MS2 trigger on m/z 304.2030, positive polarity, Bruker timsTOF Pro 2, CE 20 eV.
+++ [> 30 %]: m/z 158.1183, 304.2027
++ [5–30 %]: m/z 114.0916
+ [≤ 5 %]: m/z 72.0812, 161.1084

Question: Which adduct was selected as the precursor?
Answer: [M+H]+
Question: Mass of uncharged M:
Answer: 303.1947
Question: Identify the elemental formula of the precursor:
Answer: C17H26N3O2+
Question: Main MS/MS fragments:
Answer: 158.1183 C8H16NO2+, 114.0916 C6H12NO+
Question: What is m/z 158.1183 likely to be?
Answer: C8H16NO2+
Question: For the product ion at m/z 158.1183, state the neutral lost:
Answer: C9H10N2
Question: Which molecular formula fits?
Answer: C17H25N3O2
Question: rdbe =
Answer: 7
Question: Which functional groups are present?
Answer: alcohol, tertiary amine, benzene ring, imidazole
Question: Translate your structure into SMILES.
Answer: C(C(O)CN1CCCOCC1)n1cnc2cc(C)c(C)cc21
